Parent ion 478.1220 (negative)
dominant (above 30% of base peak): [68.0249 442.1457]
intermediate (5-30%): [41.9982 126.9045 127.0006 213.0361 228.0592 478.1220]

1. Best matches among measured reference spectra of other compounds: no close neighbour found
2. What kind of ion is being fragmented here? [M+Cl]-
3. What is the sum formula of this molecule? C23H21N7OS
4. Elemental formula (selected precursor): C23H21ClN7OS-
5. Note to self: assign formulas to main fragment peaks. 442.1457 C23H20N7OS-; 68.0249 C2H2N3-; 41.9982 CNO-
6. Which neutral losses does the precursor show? ClH (hydrogen chloride) to 442.1457
7. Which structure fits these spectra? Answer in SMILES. Cc1nn(C)c2nc(-c3cccs3)cc(C(=O)NCc3ccccc3Cn3cncn3)c12
8. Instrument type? Orbitrap ID-X
9. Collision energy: NCE 15/20/60 merged
